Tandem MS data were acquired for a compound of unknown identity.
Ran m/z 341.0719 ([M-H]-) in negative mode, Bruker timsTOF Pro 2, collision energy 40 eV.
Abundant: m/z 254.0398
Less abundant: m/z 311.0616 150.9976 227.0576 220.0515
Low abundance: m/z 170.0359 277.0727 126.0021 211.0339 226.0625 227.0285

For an [M-H]- ion, the uncharged species has mass 341.0719 + 1.0073 = 342.0792 Da.
formula_candidates=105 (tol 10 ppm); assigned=C16H14N4O3S; error=+1.5 ppm; rdbe=12
Main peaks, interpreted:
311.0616 C15H11N4O2S-, loss of formaldehyde (CH2O)
170.0359 C9H4N3O-, loss of C7H9NO2S
150.9976 C6H3N2OS-, loss of C10H10N2O2
Confirmed: Cc1nnc(-c2cccc(C(=O)Nc3nc4c(s3)COCC4)c2)o1 (C16H14N4O3S).
